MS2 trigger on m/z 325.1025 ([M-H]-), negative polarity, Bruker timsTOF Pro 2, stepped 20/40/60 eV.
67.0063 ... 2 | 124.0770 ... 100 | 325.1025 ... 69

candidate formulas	C12H24Cl2N4S (-0.3 ppm), C15H19FN2O3S (-0.8 ppm), C13H13F3N6O (-1.6 ppm), C9H19ClN6O5 (-2.4 ppm), C12H21Cl2FN4O (+6.5 ppm); 64 CHNOPSFCl formulas within 10 ppm
formula	C15H19FN2O3S
groups	sulfonamide, benzene ring, aryl fluoride
smiles	c1(CNS(=O)(=O)c2ccc(F)c(C)c2)ncc(C(C)(C)C)o1
